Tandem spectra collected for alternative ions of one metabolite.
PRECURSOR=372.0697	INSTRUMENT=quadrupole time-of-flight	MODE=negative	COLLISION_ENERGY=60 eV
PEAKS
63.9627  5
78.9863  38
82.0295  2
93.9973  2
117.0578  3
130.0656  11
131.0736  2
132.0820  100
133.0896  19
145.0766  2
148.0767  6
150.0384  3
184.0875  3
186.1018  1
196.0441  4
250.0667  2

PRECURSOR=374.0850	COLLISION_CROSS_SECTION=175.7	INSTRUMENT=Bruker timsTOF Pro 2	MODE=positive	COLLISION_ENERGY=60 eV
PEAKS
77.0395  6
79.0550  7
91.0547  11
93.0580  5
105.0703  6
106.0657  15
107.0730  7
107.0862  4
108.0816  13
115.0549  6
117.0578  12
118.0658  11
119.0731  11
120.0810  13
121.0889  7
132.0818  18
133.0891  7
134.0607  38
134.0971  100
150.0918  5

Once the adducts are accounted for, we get 373.0770 from 372.0697 as [M-H]-, 373.0777 from 374.0850 as [M+H]+.
1. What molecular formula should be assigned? C14H19N3O5S2
2. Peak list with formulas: from the [M-H]- precursor, 133.0896 C9H11N-, 132.0820 C9H10N-, 130.0656 C9H8N-, 78.9863 CH3O2S-, 63.9627 O2S-
3. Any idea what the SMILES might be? Cc1conc1NS(=O)(=O)c1c(C)cc(C)c(NS(C)(=O)=O)c1C
